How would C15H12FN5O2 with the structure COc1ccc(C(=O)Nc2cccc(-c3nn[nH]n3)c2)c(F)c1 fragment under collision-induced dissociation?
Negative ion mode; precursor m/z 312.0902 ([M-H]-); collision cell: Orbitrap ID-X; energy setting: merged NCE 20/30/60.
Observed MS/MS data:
strong (>30%): 221.0468 284.0825 312.0887
medium (5-30%): 41.9983 111.0244 136.0201 192.0450 220.0397 224.0703 236.0703
weak (<5%): 164.0502 193.0524 207.0676 235.0621 241.0532 255.0561
